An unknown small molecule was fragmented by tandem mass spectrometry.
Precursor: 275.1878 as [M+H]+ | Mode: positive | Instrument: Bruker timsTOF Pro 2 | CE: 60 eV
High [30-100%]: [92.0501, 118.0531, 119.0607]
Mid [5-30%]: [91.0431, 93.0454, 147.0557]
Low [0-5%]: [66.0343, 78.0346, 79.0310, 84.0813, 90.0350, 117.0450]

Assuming [M+H]+, subtracting the adduct gives 275.1878 - 1.0073 = 274.1805 Da for the neutral.
Entry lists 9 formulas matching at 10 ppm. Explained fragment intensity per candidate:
C13H27N2O2P -1.8 ppm, 31%
C15H22N4O +4.2 ppm, 95%
C8H19FN10 +9.9 ppm, 39%
With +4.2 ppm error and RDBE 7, C15H22N4O fits the fragments better than the alternatives.
So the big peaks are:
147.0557 C8H7N2O+, loss of C7H16N2
119.0607 C7H7N2+, loss of C8H16N2O
118.0531 C7H6N2+, loss of C8H17N2O
117.0450 C7H5N2+, loss of C8H18N2O
93.0454 C5H5N2+, loss of C10H18N2O
92.0501 C6H6N+, loss of C9H17N3O
91.0431 C6H5N+, loss of C9H18N3O
Cleavage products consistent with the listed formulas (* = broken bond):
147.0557 *C(=O)c1cnc(C2CC2)nc1
119.0607 *c1cnc(C2CC2)nc1
118.0531 *c1cnc(C2CC2)nc1
117.0450 *c1cnc(C2CC2)nc1
Conclusion: 2-cyclopropyl-N-{[1-(dimethylamino)cyclobutyl]methyl}pyrimidine-5-carboxamide, C15H22N4O, CN(C)C1(CNC(=O)c2cnc(C3CC3)nc2)CCC1.
Remember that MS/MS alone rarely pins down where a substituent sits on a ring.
